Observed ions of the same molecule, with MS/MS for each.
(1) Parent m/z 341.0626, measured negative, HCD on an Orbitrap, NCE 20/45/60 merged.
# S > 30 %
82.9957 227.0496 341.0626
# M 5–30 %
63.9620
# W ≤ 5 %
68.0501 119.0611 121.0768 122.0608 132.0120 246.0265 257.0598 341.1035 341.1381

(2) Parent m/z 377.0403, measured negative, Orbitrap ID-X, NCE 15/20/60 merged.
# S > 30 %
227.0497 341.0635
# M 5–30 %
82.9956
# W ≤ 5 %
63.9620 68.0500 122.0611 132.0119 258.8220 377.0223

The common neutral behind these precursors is 342.0699 from 341.0626 as [M-H]-; 342.0709 from 377.0403 as [M+Cl]-.
{"formula": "C14H18N2O4S2", "fragments": "from the [M+Cl]- precursor, 341.0635 C14H17N2O4S2-; 227.0497 C9H11N2O3S-; 82.9956 C4H3S-", "smiles": "Cc1noc(C)c1S(=O)(=O)NC1(c2cccs2)CCOCC1"}
